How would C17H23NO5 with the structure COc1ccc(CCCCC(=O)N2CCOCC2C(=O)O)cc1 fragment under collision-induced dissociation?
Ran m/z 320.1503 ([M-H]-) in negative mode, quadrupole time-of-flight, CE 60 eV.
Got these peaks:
93.033, 50 C6H5O- / 117.033, 47 C8H5O- / 119.050, 999 C8H7O- / 130.051, 131 C5H8NO3- / 145.065, 346 C10H9O- / 173.061, 103 C11H9O2- / 174.069, 125 C11H10O2- / 207.103, 37
